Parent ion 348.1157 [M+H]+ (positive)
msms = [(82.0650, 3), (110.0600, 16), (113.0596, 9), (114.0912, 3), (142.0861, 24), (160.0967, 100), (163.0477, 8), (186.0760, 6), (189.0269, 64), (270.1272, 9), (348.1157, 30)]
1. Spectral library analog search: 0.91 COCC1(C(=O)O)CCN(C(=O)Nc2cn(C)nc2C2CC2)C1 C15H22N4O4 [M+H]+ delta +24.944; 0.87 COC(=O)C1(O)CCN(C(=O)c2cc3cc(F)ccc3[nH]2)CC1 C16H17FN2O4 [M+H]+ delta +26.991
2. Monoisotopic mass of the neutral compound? 347.1093
3. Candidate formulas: C8H17F3N7O3P (+0.5 ppm), C14H16F3N3O4 (-2.5 ppm), C13H19F5NO2P (+3.1 ppm); 40 CHNOPSFCl formulas within 5 ppm
4. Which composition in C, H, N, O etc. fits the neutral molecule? C14H16F3N3O4
5. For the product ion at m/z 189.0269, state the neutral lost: C7H13NO3
6. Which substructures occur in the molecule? carboxylic acid, methoxy, urea, pyridine, pyrrolidine, trifluoromethyl
7. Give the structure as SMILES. COCC1(C(=O)O)CCN(C(=O)Nc2ccc(C(F)(F)F)nc2)C1
8. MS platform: Orbitrap ID-X
9. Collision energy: 20% (normalized)
